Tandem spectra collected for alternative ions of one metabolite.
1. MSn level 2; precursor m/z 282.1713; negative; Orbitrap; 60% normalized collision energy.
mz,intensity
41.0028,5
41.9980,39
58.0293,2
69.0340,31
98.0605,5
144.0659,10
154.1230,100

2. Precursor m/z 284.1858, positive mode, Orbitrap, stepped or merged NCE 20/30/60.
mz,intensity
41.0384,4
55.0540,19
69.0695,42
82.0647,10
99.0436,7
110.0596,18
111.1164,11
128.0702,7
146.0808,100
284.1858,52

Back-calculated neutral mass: 283.1786 from 282.1713 as [M-H]-; 283.1785 from 284.1858 as [M+H]+.
1. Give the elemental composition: C15H25NO4
2. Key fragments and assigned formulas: from the [M+H]+ precursor, 146.0808 C6H12NO3+, 111.1164 C8H15+, 110.0596 C6H8NO+, 69.0695 C5H9+, 55.0540 C4H7+
3. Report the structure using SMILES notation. O=C(CC1CCCCCC1)N1CCC(O)(C(=O)O)CC1
